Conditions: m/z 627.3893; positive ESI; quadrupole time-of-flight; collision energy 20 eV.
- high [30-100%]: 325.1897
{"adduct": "[2M+Na]+", "neutral_mass": "302.1994", "formula": "C18H26N2O2"}
